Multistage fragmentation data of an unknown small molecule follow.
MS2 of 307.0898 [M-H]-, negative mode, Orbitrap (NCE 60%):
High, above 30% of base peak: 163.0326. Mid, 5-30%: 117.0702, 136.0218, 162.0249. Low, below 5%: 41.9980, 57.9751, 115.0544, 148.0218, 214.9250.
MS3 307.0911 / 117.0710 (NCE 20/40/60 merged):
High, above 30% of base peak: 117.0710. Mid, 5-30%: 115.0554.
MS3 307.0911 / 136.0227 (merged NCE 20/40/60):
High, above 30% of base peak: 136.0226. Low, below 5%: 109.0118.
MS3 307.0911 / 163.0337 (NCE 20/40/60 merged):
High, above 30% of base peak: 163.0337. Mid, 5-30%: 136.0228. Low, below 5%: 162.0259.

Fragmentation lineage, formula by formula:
C18H15N2OS-, minus C9H6N2OS gives C9H9-
C18H15N2OS-, minus C11H9NO gives C7H6NS-
C18H15N2OS-, minus C10H8O gives C8H7N2S-
1. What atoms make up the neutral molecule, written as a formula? C18H16N2OS
2. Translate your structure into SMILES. Cc1ccc2nc(NC(=O)C3CC3c3ccccc3)sc2c1
